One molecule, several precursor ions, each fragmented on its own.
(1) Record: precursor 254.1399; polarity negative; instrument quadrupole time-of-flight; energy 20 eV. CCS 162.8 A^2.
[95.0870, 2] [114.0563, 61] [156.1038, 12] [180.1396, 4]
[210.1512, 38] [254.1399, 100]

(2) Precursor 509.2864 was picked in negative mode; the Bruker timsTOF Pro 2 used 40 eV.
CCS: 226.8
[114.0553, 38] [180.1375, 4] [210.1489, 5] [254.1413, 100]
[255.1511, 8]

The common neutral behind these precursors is 255.1472 from 254.1399 as [M-H]-, 255.1468 from 509.2864 as [2M-H]-.
1. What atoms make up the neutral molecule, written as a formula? C13H21NO4
2. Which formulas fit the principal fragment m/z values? from the [2M-H]- precursor, 210.1489 C12H20NO2-; 180.1375 C11H18NO-; 114.0553 C5H8NO2-
3. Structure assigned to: 1-[3-(oxan-4-yl)propanoyl]pyrrolidine-3-carboxylic acid
4. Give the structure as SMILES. O=C(O)C1CCN(C(=O)CCC2CCOCC2)C1
